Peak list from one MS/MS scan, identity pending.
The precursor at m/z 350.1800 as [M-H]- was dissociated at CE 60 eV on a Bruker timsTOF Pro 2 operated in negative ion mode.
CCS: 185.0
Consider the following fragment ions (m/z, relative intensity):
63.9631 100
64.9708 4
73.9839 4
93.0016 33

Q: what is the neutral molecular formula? C19H29NO3S. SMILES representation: Cc1ccc(C)c(CS(=O)(=O)C(C)C(=O)NC2CCC(C)CC2)c1. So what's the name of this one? 2-[(2,5-dimethylphenyl)methanesulfonyl]-N-(4-methylcyclohexyl)propanamide.
